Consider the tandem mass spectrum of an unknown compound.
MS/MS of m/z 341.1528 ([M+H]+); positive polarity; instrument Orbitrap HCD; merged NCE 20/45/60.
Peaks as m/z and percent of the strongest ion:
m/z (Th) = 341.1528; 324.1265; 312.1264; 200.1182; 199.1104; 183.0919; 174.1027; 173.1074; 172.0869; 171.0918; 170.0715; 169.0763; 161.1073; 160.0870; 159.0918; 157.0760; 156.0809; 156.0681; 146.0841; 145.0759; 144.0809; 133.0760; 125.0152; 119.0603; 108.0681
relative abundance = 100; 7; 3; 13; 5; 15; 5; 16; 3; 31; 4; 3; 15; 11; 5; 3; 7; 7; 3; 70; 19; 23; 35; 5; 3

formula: C19H21ClN4
groups: secondary amine, aniline nitrogen, benzene ring, piperidine, aryl chloride
name: Liproxstatin-1
smiles: N1c2ccccc2NC(=NCc2cccc(Cl)c2)C12CCNCC2
